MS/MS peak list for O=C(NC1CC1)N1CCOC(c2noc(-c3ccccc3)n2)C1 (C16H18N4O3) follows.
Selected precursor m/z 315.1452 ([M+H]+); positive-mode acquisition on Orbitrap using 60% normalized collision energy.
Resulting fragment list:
105.033 100
95.049 36
86.060 15 C4H8NO+
70.028 14 C3H4NO+
77.038 9 C6H5+
58.065 8 C3H8N+
42.034 8 C2H4N+
84.044 4 C4H6NO+
53.038 3 C4H5+
56.049 2 C3H6N+
